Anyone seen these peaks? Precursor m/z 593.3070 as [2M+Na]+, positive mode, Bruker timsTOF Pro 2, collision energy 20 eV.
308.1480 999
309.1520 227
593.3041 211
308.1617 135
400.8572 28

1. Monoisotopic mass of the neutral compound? 285.1590
2. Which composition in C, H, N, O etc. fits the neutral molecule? C15H19N5O
3. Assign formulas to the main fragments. 308.1480 C15H19N5NaO+
